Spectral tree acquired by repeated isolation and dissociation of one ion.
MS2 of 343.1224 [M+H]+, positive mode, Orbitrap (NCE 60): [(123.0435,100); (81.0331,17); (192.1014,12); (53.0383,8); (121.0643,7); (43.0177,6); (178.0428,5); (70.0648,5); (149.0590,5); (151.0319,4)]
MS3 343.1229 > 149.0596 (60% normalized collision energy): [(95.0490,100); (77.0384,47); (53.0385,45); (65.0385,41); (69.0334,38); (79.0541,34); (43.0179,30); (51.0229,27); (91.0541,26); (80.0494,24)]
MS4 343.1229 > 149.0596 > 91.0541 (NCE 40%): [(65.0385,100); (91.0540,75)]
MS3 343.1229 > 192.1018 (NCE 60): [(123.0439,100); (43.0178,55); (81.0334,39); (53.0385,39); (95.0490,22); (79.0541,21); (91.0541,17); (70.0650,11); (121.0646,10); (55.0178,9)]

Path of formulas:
C17H19N4O2S+ -(C8H10N4S)-> C9H9O2+ -(C2H2O2)-> C7H7+
C17H19N4O2S+ -(C6H5N3S)-> C11H14NO2+
Provide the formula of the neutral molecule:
C17H18N4O2S
Structure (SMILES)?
Cc1cc(C(=O)N2CCN(c3ncnc4ccsc34)CC2)c(C)o1
